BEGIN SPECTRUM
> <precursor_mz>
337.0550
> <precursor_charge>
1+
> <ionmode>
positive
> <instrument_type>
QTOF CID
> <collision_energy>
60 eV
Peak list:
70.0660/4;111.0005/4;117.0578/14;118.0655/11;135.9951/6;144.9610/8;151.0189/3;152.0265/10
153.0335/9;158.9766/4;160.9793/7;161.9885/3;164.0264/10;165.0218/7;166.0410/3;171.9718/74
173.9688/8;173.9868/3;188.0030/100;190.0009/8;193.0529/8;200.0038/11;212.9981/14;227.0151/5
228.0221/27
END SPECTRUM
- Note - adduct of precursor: [M+H]+
- Chemical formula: C13H18Cl2N2O2S
- Write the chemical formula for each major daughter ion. 212.9981 C9H7Cl2N2+; 188.0030 C8H8Cl2N+; 171.9718 C7H4Cl2N+
- What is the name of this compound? 1-(2,6-dichlorophenyl)-4-(2-methanesulfonylethyl)piperazine
- SMILES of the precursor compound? c1(Cl)cccc(Cl)c1N1CCN(CCS(C)(=O)=O)CC1
